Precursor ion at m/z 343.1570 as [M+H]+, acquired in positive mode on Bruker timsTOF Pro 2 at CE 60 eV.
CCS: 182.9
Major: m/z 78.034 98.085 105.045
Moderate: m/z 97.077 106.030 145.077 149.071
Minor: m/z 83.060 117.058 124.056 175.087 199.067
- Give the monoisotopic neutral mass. 342.1492
- Elemental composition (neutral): C18H19FN4O2
- Composition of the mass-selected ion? C18H20FN4O2+
- Identify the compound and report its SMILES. O=C(CN1CCN(C(=O)c2ccccn2)CC1)Nc1ccc(F)cc1
